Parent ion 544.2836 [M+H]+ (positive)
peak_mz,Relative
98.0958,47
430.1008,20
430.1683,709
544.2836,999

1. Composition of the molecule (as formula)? C27H35F2N7O3
2. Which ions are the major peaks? 430.1683 C21H22F2N5O3+; 98.0958 C6H12N+
3. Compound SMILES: CN1C(=O)C(F)(F)CN(C2CCCC2)c2nc(Nc3ccc(C(=O)NC4CCN(C)CC4)cc3OC)ncc21
4. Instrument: Orbitrap ID-X
5. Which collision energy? NCE 20
